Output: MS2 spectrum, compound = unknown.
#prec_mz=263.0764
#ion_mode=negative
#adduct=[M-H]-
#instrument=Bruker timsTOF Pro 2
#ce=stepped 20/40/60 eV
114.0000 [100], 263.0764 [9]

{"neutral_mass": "264.0845", "precursor_ion": "C12H12FN4S-", "formula": "C12H13FN4S", "rdbe": "8", "smiles": "Nc1nnc(SC2CCCc3ccc(F)cc32)[nH]1"}
